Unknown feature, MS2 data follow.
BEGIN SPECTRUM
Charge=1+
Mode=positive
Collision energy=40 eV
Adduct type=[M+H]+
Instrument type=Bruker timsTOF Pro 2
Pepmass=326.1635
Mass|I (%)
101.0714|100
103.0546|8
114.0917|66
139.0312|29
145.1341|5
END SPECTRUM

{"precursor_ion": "C16H25ClN3O2+", "formula": "C16H24ClN3O2", "smiles": "N1(CCN(C)C(=O)NC(C)c2cccc(Cl)c2)CCOCC1"}
